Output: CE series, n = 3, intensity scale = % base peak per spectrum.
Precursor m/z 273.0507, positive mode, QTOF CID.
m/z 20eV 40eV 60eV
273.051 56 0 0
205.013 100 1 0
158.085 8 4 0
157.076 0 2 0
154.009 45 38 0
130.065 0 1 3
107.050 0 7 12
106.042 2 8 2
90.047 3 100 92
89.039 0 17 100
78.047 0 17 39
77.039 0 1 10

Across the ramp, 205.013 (C8H7F2O2S+) is the base peak at the low end and 89.039 (C7H5+) at the high end.
{"adduct": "[M+H]+", "fragments": "205.013 C8H7F2O2S+, 90.047 C7H6+, 89.039 C7H5+, 78.047 C6H6+", "formula": "C11H10F2N2O2S", "smiles": "C(c1ccc(S(=O)(=O)C(F)F)cc1)n1cccn1", "name": "1-[(4-difluoromethanesulfonylphenyl)methyl]-1H-pyrazole"}
